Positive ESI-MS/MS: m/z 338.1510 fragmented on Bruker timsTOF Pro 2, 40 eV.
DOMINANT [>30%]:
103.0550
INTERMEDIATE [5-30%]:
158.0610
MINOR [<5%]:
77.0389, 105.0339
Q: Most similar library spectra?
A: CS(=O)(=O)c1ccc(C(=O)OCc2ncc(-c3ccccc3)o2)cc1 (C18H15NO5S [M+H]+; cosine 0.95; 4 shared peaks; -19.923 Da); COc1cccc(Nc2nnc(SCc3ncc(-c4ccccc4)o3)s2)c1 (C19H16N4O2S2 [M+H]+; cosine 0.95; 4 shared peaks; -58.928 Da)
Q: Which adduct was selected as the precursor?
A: [M+H]+
Q: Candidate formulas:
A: C16H26ClF2NS (-1.6 ppm), C19H19N3O3 (+3.2 ppm), C15H25ClFNO4 (-5.6 ppm), C14H20ClN7O (+5.7 ppm); 48 CHNOPSFCl formulas within 10 ppm
Q: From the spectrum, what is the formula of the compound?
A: C19H19N3O3
Q: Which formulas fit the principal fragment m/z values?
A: 158.0610 C10H8NO+, 77.0389 C6H5+
Q: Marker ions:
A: 77.0389 = phenyl
Q: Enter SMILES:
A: COC(=O)C1CCCc2c1cnn2Cc1ncc(-c2ccccc2)o1
Q: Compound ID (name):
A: methyl 1-[(5-phenyl-1,3-oxazol-2-yl)methyl]-4,5,6,7-tetrahydro-1H-indazole-4-carboxylate
